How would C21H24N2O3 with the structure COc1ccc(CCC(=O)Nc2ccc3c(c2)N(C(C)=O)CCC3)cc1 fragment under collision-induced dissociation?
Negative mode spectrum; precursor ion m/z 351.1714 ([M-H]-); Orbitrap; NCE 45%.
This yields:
strong (>30%): 119.049 [C8H7O-] 147.092 [C9H11N2-] 189.102 [C11H13N2O-] 309.160 [C19H21N2O2-] 351.170 [C21H23N2O3-]
medium (5-30%): 41.003 [C2HO-] 41.998 [CNO-] 161.060 [C10H9O2-] 161.107 [C10H13N2-] 229.097 [C13H13N2O2-]
weak (<5%): 146.037 [C9H6O2-] 173.071 [C10H9N2O-] 250.122 [C17H16NO-] 291.149 [C19H19N2O-] 294.136 [C18H18N2O2-]
